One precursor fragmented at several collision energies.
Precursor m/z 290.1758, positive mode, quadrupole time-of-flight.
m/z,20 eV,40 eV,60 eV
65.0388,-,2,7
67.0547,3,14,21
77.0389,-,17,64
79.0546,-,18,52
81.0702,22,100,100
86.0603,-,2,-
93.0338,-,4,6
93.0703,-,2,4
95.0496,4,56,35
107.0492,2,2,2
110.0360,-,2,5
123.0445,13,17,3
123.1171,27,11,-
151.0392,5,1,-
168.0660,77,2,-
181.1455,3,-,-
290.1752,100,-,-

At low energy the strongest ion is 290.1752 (C17H24NO3+), but at high energy 81.0702 (C6H9+) outgrows it.
{"adduct": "[M+H]+", "fragments": "168.0660 C8H10NO3+, 123.1171 C9H15+, 123.0445 C7H7O2+, 95.0496 C6H7O+, 81.0702 C6H9+, 79.0546 C6H7+, 77.0389 C6H5+, 67.0547 C5H7+", "formula": "C17H23NO3", "name": "N-(1-{bicyclo[2.2.1]heptan-2-yl}ethyl)-2-(2-hydroxyphenoxy)acetamide", "smiles": "CC(NC(=O)COc1ccccc1O)C1CC2CCC1C2"}
